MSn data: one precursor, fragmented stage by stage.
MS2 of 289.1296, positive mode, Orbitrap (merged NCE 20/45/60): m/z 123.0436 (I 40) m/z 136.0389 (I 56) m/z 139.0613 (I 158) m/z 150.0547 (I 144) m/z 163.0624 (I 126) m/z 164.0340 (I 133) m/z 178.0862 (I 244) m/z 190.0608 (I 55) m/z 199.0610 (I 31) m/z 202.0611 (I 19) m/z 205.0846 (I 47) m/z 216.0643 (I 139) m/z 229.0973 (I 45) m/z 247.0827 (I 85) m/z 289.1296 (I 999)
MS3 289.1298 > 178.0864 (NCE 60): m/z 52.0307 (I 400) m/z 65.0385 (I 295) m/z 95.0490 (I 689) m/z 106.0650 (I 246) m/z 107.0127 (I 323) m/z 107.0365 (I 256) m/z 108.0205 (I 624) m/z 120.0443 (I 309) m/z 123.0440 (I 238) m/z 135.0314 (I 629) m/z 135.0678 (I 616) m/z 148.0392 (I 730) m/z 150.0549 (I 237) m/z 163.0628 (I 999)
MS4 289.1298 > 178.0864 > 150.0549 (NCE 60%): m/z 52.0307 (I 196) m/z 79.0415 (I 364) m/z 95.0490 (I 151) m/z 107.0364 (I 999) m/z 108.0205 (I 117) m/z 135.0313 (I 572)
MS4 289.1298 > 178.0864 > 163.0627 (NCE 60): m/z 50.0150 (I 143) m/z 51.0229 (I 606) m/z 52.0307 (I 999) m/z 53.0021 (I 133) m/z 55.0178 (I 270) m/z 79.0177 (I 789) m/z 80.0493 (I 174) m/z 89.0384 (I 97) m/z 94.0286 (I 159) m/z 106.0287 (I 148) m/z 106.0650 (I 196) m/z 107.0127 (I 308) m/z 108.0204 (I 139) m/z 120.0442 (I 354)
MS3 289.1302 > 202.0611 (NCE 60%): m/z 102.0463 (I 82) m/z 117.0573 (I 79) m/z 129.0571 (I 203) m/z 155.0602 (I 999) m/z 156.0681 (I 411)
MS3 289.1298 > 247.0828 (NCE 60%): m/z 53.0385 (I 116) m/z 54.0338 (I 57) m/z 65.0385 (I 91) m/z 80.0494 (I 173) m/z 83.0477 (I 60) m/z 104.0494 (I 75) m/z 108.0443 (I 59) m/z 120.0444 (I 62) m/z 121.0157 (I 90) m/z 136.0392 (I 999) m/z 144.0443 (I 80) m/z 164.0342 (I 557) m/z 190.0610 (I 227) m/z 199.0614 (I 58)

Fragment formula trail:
C14H17N4O3+ -(C4H5N3O)-> C10H12NO2+ -(C2H4)-> C8H8NO2+
C14H17N4O3+ -(C4H5N3O)-> C10H12NO2+ -(CH3)-> C9H9NO2+
C14H17N4O3+ -(C3H6)-> C11H11N4O3+
{"adduct": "[M+H]+", "formula": "C14H16N4O3", "smiles": "COc1ccc2c(c1)N(C(=O)c1cnnn1C)CC(C)O2", "name": "6-methoxy-2-methyl-4-(1-methyl-1H-1,2,3-triazole-5-carbonyl)-3,4-dihydro-2H-1,4-benzoxazine"}
